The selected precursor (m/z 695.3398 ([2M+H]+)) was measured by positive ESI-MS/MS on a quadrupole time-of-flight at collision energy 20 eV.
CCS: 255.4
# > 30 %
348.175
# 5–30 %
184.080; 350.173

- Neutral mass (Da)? 347.1667
- Elemental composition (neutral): C18H25N3O2S
- Translate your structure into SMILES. N#CC1CCC(CNC(=O)NCCS(=O)Cc2ccccc2)CC1
